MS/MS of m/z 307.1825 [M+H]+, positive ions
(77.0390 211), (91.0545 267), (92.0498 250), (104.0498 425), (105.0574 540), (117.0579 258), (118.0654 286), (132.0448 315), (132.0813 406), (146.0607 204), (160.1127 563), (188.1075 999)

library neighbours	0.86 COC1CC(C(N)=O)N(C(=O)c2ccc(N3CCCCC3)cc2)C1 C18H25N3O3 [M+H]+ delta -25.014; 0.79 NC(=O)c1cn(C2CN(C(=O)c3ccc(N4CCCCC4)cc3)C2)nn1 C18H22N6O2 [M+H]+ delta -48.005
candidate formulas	C17H23FN2O2 (+2.8 ppm), C7H21F3N8O2 (+4.1 ppm), C20H22N2O (+6.6 ppm), C15H31O2PS (-9.8 ppm); 19 CHNOPSFCl formulas within 10 ppm
formula	C17H23FN2O2
rdbe	7
smiles	O=C(c1ccc(N2CCCCC2)cc1)N1CC(F)CC1CO
name	[(2S,4S)-4-fluoro-1-[4-(piperidin-1-yl)benzoyl]pyrrolidin-2-yl]methanol
instrument	Bruker timsTOF Pro 2
collision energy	60 eV
ccs	175.7
